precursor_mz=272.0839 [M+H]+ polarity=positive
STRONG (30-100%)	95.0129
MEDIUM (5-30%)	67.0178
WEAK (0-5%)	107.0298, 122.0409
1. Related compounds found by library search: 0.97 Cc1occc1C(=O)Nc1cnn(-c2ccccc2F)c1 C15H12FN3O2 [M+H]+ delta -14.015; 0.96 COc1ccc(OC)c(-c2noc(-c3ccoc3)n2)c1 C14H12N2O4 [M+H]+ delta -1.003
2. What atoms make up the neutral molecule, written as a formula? C14H10FN3O2
3. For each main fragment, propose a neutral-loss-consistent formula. 95.0129 C5H3O2+; 67.0178 C4H3O+
4. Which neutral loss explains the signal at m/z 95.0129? C9H8FN3
5. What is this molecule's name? N-[1-(2-fluorophenyl)-1H-pyrazol-4-yl]furan-3-carboxamide
6. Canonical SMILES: O=C(Nc1cnn(-c2ccccc2F)c1)c1ccoc1
7. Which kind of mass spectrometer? Bruker timsTOF Pro 2
8. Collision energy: 60 eV
9. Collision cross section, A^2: 160.6
